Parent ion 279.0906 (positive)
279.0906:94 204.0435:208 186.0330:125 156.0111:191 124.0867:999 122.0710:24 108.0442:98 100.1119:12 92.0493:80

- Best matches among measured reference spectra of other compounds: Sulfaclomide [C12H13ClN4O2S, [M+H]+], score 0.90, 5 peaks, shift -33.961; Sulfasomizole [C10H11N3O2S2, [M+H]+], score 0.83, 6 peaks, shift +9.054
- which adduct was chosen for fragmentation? [M+H]+
- Molecular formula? C12H14N4O2S
- Identity: Sulfisomidine
- Putative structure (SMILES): Cc1cc(NS(=O)(=O)c2ccc(N)cc2)nc(C)n1
- Instrument: Orbitrap ID-X
- Energy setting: NCE 30
